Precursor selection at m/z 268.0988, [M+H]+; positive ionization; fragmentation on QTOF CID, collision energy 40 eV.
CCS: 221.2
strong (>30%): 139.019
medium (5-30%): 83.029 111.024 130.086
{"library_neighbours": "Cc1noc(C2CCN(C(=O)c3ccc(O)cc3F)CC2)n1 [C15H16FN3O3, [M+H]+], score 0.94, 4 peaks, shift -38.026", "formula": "C13H14FNO4", "smiles": "COC(=O)CN(C(=O)c1ccc(O)cc1F)C1CC1"}
